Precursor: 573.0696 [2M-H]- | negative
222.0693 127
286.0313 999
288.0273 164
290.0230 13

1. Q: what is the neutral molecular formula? C12H14ClNO3S
2. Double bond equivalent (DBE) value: 6
3. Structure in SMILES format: O=C(CC1CCS(=O)(=O)C1)Nc1cccc(Cl)c1
4. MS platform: Bruker timsTOF Pro 2
5. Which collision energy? stepped 20/40/60 eV
6. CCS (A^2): 230.0
